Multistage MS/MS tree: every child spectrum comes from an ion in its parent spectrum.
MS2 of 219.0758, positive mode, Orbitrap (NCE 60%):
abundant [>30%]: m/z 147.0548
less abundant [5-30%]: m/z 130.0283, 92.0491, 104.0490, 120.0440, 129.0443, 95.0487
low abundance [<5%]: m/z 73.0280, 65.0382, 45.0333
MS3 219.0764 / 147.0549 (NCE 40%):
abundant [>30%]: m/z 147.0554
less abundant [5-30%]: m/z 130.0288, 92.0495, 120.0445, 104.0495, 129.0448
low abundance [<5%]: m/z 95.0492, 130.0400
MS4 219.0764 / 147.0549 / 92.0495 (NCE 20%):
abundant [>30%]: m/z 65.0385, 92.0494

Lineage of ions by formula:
C11H11N2O3+, minus C3H4O2 gives C8H7N2O+, minus C2HNO gives C6H6N+
Precursor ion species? [M+H]+. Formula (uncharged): C11H10N2O3. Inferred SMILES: O=C(O)CCn1cnc2ccccc2c1=O.
